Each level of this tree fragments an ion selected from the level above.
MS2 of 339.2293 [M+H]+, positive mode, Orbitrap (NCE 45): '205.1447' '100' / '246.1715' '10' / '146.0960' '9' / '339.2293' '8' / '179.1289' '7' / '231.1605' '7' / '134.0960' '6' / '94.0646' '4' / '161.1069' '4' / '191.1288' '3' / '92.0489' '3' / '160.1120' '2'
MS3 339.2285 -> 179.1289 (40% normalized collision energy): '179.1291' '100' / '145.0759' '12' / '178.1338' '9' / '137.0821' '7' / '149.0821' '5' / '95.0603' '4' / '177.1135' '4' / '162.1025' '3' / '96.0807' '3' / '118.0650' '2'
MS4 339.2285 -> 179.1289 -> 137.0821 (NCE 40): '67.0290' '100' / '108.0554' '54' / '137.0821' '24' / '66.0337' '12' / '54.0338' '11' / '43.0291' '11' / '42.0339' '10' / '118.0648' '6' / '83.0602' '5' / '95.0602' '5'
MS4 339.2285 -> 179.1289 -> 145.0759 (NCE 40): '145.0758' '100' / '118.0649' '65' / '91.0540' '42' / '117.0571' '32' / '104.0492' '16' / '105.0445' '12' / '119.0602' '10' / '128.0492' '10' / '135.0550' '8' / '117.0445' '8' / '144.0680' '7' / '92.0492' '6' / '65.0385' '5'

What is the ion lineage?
C19H27N6+ -(C10H12N2)-> C9H15N4+ -(C3H6)-> C6H9N4+
C19H27N6+ -(C10H12N2)-> C9H15N4+ -(H6N2)-> C9H9N2+
FORMULA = C19H26N6
SMILES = c1(N2CCN(Cc3cccnc3)CC2)nc(C)cc(N2CCCC2)n1
